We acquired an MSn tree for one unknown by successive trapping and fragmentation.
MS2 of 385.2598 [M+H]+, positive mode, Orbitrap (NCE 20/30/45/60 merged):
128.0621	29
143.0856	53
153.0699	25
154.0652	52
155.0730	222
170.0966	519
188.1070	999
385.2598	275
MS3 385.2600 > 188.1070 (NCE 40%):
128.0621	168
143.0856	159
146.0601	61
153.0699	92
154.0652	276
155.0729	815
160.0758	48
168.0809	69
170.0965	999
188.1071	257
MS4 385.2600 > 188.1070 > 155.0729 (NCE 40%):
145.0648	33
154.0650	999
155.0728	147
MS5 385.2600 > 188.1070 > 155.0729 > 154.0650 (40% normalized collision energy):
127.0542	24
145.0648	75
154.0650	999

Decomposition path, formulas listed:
C22H33N4O2+ -(C10H19N3O)-> C12H14NO+ -(CH5O)-> C11H9N+ -(H)-> C11H8N+
Question: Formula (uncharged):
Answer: C22H32N4O2
Question: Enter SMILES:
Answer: Cc1ccc(N2CCCC2)c(C(=O)NC2CCN(C3CCN(C)C3=O)CC2)c1
